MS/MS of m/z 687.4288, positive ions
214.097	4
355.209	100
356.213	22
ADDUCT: [2M+Na]+
FORMULA: C18H28N4O2
PRECURSOR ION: C36H56N8NaO4+
SMILES: O=C(NCCc1cn2c(n1)CCCC2)N1CCOC2(CCCC2)C1
INSTRUMENT: Bruker timsTOF Pro 2
COLLISION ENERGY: stepped 20/40/60 eV
CCS: 265.3
